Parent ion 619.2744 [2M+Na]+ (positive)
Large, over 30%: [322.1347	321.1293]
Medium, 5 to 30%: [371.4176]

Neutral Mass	298.1430
Formula	C16H18N4O2
Precursor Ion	C32H36N8NaO4+
Instrument	Bruker timsTOF Pro 2
Collision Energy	60 eV
Ccs	246.1
